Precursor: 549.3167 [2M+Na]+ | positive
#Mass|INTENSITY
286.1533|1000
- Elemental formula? C14H21N3O2
- MS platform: Bruker timsTOF Pro 2
- Energy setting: 40 eV
- CCS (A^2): 232.5
